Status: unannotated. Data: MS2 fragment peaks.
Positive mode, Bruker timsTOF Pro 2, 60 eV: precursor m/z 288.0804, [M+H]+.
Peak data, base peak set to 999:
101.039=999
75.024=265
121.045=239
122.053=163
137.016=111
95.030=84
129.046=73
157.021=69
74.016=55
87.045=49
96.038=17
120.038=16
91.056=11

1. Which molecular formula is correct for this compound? C13H15ClFNO3
2. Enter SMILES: CC(NC(=O)C1COCCO1)c1ccc(F)cc1Cl
